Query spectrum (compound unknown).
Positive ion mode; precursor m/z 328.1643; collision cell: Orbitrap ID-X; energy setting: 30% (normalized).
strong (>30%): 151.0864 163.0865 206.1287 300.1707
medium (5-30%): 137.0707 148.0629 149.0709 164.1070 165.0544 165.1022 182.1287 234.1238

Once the [M+H]+ adduct is accounted for, M = 328.1643 - 1.0073 = 327.1570 Da.
5 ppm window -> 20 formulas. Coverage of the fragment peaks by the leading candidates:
C12H22N7O2P -0.7 ppm, 68%
C11H18FN9O2 +0.8 ppm, 68%
C13H22ClN7O -1.3 ppm, 68%
C18H21N3O3 -3.9 ppm, 100%
C14H17N9O +4.3 ppm, 66%
Preferred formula C18H21N3O3 -- -3.9 ppm, RDBE 10, strongest fragment support.
What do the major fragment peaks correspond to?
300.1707 C17H22N3O2+, loss of carbon monoxide (CO)
206.1287 C11H16N3O+, loss of C7H6O2
182.1287 C9H16N3O+, loss of C9H6O2
165.1022 C9H13N2O+, loss of C9H9NO2
164.1070 C10H14NO+, loss of C8H8N2O2
163.0865 C9H11N2O+, loss of C9H11NO2
151.0864 C8H11N2O+, loss of C10H11NO2
149.0709 C8H9N2O+, loss of C10H13NO2
148.0629 C8H8N2O+, loss of C10H14NO2
Substructure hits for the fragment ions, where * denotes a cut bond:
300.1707 *CN(CCOc1ccccc1)CCN(*)c1ccnc(OC)c1
151.0864 *CCN(*)c1ccnc(OC)c1
149.0709 *CCN(*)c1ccnc(OC)c1
148.0629 *CCN(*)c1ccnc(OC)c1
Structure: O(C)c1cc(N2CCN(CCOc3ccccc3)CC2=O)ccn1 (C18H21N3O3).
